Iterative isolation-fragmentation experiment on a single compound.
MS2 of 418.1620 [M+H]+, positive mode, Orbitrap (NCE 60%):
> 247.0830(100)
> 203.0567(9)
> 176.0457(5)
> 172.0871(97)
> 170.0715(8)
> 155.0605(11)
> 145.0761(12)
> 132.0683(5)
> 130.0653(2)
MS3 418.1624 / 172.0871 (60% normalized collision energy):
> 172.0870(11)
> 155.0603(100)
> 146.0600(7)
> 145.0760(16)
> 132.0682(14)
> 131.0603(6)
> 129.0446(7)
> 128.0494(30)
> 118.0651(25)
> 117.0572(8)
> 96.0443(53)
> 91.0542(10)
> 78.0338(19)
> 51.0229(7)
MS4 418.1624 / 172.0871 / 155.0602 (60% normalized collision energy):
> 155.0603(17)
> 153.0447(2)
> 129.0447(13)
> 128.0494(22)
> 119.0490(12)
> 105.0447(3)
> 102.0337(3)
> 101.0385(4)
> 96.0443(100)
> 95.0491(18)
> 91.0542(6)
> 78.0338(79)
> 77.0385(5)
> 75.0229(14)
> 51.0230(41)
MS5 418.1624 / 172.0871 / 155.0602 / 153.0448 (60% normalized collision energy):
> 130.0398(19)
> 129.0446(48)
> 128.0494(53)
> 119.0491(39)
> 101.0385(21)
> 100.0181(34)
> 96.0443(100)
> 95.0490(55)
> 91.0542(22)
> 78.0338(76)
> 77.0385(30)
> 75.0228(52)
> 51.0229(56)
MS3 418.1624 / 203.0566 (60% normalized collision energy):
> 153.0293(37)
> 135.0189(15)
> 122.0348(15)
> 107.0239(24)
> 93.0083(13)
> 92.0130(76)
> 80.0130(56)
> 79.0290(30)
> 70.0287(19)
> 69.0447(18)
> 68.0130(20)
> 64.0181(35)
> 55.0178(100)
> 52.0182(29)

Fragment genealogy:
C21H20N7O3+, minus C11H10N4O3 gives C10H10N3+, minus H3N gives C10H7N2+, minus H2 gives C10H5N2+
C21H20N7O3+, minus C12H13N3O gives C9H7N4O2+
formula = C21H19N7O3
class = Pyridines and derivatives / Bipyridines and oligopyridines
smiles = Nc1ccc(-c2cccc(C(=O)Nc3cnc4nc(N5CCOCC5)oc4c3)n2)cn1
